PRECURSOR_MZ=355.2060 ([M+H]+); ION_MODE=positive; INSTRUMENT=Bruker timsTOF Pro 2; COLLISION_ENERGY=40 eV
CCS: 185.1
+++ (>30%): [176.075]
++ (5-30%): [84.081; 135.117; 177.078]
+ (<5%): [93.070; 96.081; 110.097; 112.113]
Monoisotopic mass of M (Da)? 354.1977
Annotation, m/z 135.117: C10H15+
Neutral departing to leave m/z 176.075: C11H17NO
Identify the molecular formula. C18H30N2O3S
Unsaturation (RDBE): 5
What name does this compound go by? 2-(1,1-dioxo-1lambda6,2-thiazolidin-2-yl)-3-methyl-N-{tricyclo[5.2.1.0,2,6]decan-8-yl}butanamide
Enter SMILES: CC(C)C(C(=O)NC1CC2CC1C1CCCC21)N1CCCS1(=O)=O
